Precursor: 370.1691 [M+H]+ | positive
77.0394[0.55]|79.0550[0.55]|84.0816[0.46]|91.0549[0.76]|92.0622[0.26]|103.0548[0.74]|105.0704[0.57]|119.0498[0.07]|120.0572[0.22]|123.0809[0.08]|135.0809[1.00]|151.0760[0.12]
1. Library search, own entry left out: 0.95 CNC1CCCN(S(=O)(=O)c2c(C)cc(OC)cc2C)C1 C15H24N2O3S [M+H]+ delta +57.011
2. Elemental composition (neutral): C18H27NO5S
3. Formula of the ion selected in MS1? C18H28NO5S+
4. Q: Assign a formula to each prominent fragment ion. 135.0809 C9H11O+; 103.0548 C8H7+; 91.0549 C7H7+
5. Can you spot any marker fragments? 77.0394 = phenyl
6. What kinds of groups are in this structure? methoxy; sulfonamide; benzene ring; morpholine
7. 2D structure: COc1cc(C)c(S(=O)(=O)N2CC(C)(C)OC3(CCOC3)C2)c(C)c1
8. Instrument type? Bruker timsTOF Pro 2
9. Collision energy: 60 eV
10. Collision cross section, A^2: 180.9
